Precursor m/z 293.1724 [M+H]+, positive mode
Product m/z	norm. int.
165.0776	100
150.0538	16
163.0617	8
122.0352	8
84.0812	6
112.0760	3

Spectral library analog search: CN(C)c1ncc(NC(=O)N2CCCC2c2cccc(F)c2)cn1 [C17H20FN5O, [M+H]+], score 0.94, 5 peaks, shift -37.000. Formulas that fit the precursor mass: C13H20N6O2 (+1.2 ppm), C13H28N2OS2 (+2.8 ppm), C17H24O4 (-8.0 ppm), C14H29O2PS (+8.7 ppm), C11H19F3N6 (+9.6 ppm); 18 CHNOPSFCl formulas within 10 ppm. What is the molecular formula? C13H20N6O2. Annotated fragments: 165.0776 C7H9N4O+, 163.0617 C7H7N4O+, 122.0352 C5H4N3O+. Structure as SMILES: CN(C)c1ncc(NC(=O)N2CCCC(C(N)=O)C2)cn1. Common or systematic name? N1-[2-(dimethylamino)pyrimidin-5-yl]piperidine-1,3-dicarboxamide. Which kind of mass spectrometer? Bruker timsTOF Pro 2. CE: 40 eV. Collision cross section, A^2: 170.5.
